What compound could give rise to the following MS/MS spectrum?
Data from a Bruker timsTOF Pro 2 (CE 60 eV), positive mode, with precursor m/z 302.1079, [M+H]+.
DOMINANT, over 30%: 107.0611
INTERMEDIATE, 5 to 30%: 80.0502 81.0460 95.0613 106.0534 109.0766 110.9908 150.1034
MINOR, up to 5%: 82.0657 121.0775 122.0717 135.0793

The [M+H]+ assignment implies a neutral mass of 302.1079 - 1.0073 = 301.1006 Da.
formula_candidates=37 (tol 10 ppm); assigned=C14H15N5OS; error=+3.0 ppm; rdbe=10
Interpreting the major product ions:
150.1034 C8H12N3+, loss of C6H4N2OS
122.0717 C6H8N3+, loss of C8H8N2OS
109.0766 C6H9N2+, loss of C8H7N3OS
107.0611 C6H7N2+, loss of C8H9N3OS
106.0534 C6H6N2+, loss of C8H10N3OS
95.0613 C5H7N2+, loss of C9H9N3OS
81.0460 C4H5N2+, loss of C10H11N3OS
80.0502 C5H6N+, loss of C9H10N4OS
Cleavage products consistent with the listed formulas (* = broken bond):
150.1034 *C(C)N1CCn2ccnc2C1
122.0717 *N1CCn2ccnc2C1
109.0766 *CCn1ccnc1C*
107.0611 *CCn1ccnc1C*
So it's n12ccnc1CN(C(C)c1nnc(-c3cccs3)o1)CC2, which fits C14H15N5OS.
